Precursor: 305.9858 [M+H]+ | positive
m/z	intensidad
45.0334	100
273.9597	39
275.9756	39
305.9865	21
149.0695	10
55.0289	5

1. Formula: C7H8IN5O
2. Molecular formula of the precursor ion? C7H9IN5O+
3. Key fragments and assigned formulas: 275.9756 C6H7IN5+, 273.9597 C6H5IN5+, 45.0334 C2H5O+
4. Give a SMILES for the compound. COCn1ncnc1-n1cc(I)cn1
5. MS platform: Orbitrap ID-X
6. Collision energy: merged NCE 20/30/60
